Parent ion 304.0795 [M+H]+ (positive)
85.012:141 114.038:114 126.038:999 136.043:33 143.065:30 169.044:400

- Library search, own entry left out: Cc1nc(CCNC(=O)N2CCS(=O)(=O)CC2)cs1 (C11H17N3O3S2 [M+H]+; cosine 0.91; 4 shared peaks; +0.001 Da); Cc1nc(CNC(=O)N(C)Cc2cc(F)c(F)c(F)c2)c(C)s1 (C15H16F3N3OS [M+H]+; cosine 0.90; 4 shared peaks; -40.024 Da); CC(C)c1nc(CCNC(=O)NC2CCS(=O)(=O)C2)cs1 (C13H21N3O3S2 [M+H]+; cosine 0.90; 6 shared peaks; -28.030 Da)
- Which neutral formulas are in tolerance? C8H18NO9P (+1.0 ppm), C13H12F3NO4 (+1.3 ppm), C9H11F2N7OS (+2.8 ppm), C11H17N3O3S2 (+3.6 ppm), C9H14FN7S2 (-4.6 ppm); 50 CHNOPSFCl formulas within 10 ppm
- What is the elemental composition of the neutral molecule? C11H17N3O3S2
- m/z 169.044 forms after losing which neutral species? C4H9NO2S
- Compound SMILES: Cc1nc(CCNC(=O)NC2CCS(=O)(=O)C2)cs1
- MS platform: Bruker timsTOF Pro 2
- CE: 40 eV
- Collision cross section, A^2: 168.9
